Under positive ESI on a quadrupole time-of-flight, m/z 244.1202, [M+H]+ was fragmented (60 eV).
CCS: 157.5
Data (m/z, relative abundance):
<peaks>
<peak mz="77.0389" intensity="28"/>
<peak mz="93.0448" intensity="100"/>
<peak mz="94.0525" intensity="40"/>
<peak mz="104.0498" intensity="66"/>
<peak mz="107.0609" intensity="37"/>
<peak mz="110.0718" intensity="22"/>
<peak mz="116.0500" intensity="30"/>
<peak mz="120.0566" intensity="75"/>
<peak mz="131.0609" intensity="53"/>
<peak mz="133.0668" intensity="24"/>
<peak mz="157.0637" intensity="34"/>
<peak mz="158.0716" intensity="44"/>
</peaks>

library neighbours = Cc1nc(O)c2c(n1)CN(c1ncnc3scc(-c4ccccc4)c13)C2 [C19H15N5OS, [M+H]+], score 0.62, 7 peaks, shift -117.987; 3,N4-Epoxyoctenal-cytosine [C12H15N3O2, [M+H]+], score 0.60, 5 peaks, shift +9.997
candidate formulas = C9H14FN5O2 (-0.9 ppm), C10H18N3O2P (-3.0 ppm), C12H13N5O (+3.8 ppm), C8H18FNO6 (+4.6 ppm), C12H21NS2 (+5.7 ppm); 11 CHNOPSFCl formulas within 10 ppm
formula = C12H13N5O
precursor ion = C12H14N5O+
fragments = 120.0566 C6H6N3+, 104.0498 C7H6N+, 93.0448 C5H5N2+
smiles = Cc1nc(O)c2c(n1)CN(c1ncncc1C)C2
